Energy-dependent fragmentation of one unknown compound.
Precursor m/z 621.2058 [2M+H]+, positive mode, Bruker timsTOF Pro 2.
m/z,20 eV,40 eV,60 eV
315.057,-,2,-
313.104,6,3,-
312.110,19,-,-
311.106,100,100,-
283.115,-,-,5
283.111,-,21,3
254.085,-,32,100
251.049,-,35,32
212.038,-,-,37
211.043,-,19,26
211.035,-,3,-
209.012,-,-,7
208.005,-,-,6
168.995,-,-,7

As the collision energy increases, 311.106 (C14H19N2O4S+) gives way to 254.085 (C12H16NO3S+) as the dominant ion.
Fragments	311.106 C14H19N2O4S+, 283.111 C13H19N2O3S+, 254.085 C12H16NO3S+, 251.049 C11H11N2O3S+, 212.038 C9H10NO3S+, 211.043 C10H11O3S+
Formula	C14H18N2O4S
Smiles	CC(C)S(=O)(=O)c1ccc(C(=O)N2CCNC(=O)C2)cc1
